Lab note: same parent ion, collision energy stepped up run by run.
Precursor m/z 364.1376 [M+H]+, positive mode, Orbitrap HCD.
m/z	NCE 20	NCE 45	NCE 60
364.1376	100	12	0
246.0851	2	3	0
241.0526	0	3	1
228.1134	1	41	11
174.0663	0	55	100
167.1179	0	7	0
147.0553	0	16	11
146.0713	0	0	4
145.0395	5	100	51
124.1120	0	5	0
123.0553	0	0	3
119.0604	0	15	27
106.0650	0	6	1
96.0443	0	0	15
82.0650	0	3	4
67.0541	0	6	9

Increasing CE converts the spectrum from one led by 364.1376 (C17H17F3N5O+) to one led by 174.0663 (C9H8N3O+).
1. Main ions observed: 228.1134 C13H14N3O+; 174.0663 C9H8N3O+; 147.0553 C8H7N2O+; 145.0395 C8H5N2O+; 119.0604 C7H7N2+; 96.0443 C5H6NO+
2. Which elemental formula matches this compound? C17H16F3N5O
3. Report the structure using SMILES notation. O=C(c1cnc2ccccn12)N1CCC(n2ccc(C(F)(F)F)n2)CC1
